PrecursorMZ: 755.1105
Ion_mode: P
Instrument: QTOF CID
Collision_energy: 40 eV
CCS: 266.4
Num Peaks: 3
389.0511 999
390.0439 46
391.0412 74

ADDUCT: [2M+Na]+
FORMULA: C18H14N4OS2
PRECURSOR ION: C36H28N8NaO2S4+
